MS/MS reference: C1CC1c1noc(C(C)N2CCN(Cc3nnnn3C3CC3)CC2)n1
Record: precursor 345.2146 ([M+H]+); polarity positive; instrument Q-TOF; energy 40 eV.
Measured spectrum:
125.108; 999 C7H13N2+
98.084; 207 C5H10N2+
235.160; 173
152.119; 159 C8H14N3+
82.065; 150 C5H8N+
168.113; 121 C8H14N3O+
109.077; 77 C6H9N2+
97.076; 74 C5H9N2+
83.060; 30 C4H7N2+
236.159; 22
70.065; 21 C4H8N+
84.081; 21 C5H10N+
Collision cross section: 184.6
